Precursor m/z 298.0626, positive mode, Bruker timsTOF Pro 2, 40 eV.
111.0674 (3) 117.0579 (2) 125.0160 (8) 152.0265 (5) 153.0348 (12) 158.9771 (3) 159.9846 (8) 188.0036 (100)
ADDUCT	[M+H]+
NEUTRAL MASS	297.0548
FORMULA	C12H13Cl2N5
FRAGMENTS	188.0036 C8H8Cl2N+; 159.9846 C7H6Cl2+; 153.0348 C8H8ClN+; 152.0265 C8H7ClN+; 125.0160 C7H6Cl+
SMILES	Cc1c(Cl)cc(NCc2nnnn2C2CC2)cc1Cl
